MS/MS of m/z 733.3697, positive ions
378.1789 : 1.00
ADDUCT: [2M+Na]+
FORMULA: C20H25N3O3
PRECURSOR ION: C40H50N6NaO6+
INSTRUMENT: Bruker timsTOF Pro 2
COLLISION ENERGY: 40 eV
CCS: 275.7
